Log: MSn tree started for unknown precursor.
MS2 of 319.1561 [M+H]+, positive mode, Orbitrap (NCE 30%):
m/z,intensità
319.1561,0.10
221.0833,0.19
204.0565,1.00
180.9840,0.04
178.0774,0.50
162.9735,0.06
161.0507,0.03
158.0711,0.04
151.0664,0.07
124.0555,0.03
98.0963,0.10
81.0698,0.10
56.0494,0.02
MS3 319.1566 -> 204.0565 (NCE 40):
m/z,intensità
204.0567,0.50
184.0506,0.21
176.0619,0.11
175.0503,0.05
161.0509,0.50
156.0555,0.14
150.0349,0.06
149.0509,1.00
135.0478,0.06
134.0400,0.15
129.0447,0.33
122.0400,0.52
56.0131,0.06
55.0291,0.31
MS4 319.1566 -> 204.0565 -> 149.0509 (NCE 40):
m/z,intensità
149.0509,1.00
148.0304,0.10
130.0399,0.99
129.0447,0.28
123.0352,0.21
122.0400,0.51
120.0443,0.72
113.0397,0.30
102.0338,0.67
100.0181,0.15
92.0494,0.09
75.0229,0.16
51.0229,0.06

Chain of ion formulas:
C16H20FN4O2+ -(C6H13NO)-> C10H7FN3O+ -(C2HNO)-> C8H6FN2+
formula	C16H19FN4O2
smiles	O=C(Nc1cnn(-c2ccccc2F)c1)NC1CCC(O)CC1
